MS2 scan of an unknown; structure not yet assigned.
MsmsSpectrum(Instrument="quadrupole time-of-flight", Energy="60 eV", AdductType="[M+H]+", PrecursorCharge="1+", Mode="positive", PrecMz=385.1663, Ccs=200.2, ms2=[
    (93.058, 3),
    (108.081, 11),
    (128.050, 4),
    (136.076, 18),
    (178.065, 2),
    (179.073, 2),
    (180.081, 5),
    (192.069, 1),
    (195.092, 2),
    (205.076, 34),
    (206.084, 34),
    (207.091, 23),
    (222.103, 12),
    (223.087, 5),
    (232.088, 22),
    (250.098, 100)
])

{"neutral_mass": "384.1586", "formula": "C23H20N4O2", "groups": "amide; benzene ring; pyridine", "smiles": "Cc1cc(C)c(CNC(=O)c2cc(-c3ccncc3)nc3ccccc23)c(=O)[nH]1", "name": "N-[(4,6-dimethyl-2-oxo-1,2-dihydropyridin-3-yl)methyl]-2-(pyridin-4-yl)quinoline-4-carboxamide"}
